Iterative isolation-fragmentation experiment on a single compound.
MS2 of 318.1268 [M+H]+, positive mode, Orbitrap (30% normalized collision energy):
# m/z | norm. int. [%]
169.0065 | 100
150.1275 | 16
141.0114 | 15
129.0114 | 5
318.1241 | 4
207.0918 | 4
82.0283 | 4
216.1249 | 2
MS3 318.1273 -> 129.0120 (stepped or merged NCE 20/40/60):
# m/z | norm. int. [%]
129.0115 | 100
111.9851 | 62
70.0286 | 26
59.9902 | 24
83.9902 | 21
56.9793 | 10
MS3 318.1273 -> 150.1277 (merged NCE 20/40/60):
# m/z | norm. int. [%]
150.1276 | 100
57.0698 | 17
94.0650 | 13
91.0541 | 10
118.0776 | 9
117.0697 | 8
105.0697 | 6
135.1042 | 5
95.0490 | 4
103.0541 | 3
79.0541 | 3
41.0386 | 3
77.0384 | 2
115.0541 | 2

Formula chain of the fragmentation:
C16H20N3O2S+ -(C12H15NO)-> C4H5N2OS+
C16H20N3O2S+ -(C6H4N2O2S)-> C10H16N+
Which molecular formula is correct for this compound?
C16H19N3O2S
Canonical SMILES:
CC(C)(C)c1ccc(NC(=O)CSc2nccc(=O)[nH]2)cc1
